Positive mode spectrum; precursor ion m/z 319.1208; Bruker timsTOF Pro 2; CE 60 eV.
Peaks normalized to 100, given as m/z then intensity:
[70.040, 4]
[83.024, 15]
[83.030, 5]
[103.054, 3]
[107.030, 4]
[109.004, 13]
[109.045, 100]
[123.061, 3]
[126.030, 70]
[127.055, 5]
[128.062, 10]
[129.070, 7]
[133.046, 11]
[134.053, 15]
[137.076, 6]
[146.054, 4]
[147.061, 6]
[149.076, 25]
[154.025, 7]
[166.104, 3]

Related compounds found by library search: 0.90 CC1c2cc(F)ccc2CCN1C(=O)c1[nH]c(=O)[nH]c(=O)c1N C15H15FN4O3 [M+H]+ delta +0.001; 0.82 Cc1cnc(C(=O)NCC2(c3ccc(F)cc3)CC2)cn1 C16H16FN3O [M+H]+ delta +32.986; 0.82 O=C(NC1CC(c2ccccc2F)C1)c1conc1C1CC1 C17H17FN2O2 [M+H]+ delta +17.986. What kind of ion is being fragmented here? [M+H]+. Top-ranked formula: C15H15FN4O3. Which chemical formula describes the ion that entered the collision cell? C15H16FN4O3+. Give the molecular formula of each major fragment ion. 149.076 C10H10F+, 109.045 C7H6F+, 83.024 C3H3N2O+. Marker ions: 109.045 = fluorobenzyl. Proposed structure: Fc1ccc2c(c1)CCN(C(=O)c1[nH]c(=O)[nH]c(=O)c1N)C2C.
